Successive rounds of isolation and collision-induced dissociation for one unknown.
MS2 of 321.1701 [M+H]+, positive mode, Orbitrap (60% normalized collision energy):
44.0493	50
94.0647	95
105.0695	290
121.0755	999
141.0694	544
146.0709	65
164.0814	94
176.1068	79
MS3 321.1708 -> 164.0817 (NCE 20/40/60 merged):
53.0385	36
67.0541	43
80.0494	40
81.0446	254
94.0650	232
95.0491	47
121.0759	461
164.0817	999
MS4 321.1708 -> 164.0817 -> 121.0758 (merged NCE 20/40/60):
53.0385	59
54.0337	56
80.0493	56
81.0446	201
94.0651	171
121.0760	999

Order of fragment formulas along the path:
C19H21N4O+ -(C11H11N)-> C8H10N3O+ -(CHNO)-> C7H9N2+
FORMULA: C19H20N4O
SMILES: O=C(NCc1cccc2ccccc12)NC1CCn2nccc2C1
